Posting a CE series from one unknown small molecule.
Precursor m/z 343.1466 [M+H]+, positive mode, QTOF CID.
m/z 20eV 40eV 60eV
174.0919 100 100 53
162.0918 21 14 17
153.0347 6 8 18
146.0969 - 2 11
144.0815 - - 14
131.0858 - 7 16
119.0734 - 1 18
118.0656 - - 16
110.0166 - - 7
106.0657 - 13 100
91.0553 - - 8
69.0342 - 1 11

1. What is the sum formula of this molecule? C19H19FN2O3
2. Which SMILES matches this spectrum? COc1ccc(C(=O)NCc2ccc(N3CCCC3=O)cc2)c(F)c1
